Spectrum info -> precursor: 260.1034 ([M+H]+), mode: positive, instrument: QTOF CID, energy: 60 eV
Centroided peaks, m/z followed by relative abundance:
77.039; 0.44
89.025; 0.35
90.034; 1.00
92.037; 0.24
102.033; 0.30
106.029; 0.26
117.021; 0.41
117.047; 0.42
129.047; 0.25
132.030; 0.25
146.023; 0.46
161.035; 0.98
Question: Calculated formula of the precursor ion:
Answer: C13H14N3O3+
Question: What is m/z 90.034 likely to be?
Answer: C6H4N+
Question: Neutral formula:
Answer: C13H13N3O3
Question: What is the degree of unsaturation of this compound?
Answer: 9
Question: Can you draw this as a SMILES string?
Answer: c1cc(C#N)cc(OC)c1OCc1noc(CC)n1
